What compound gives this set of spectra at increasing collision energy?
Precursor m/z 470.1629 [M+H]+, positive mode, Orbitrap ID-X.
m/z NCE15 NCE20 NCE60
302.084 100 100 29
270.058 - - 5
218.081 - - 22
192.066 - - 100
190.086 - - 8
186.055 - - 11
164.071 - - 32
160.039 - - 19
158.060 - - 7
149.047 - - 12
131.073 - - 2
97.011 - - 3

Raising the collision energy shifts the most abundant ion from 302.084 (C16H16NO3S+) to 192.066 (C10H10NO3+).
{"formula": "C25H27NO6S", "smiles": "COC(=O)C1=C(C)NC2=C(C(=O)CC(c3cccs3)C2)C1c1ccc(OC)c(OC)c1OC"}
